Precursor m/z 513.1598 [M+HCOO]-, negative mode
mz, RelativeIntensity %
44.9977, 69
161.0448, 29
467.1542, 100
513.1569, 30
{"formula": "C22H28O11", "fragments": "467.1542 C22H27O11-; 161.0448 C6H9O5-; 44.9977 CHO2-", "neutral_losses": "CH2O2 (formic acid from the adduct) to 467.1542", "np_class": "Polyketides; Chromanes", "groups": "alcohol; methoxy; glycoside; benzene ring", "name": "Prim-O-glucosylcimifugin", "smiles": "COc1c2c(cc3oc(COC4OC(CO)C(O)C(O)C4O)cc(=O)c13)OC(C(C)(C)O)C2", "main_genus": "Saposhnikovia", "instrument": "Orbitrap ID-X", "collision_energy": "20% (normalized)"}
